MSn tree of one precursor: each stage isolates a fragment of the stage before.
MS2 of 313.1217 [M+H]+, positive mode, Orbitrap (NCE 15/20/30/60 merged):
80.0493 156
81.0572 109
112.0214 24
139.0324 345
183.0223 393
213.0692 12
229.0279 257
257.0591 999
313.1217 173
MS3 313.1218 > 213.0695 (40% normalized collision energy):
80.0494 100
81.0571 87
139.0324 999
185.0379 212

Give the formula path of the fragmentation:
C14H21N2O4S+ -(C5H8O2)-> C9H13N2O2S+
1. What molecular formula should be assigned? C14H20N2O4S
2. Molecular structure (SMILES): CCOC(=O)c1nc2c(s1)CN(C(=O)OC(C)(C)C)CC2
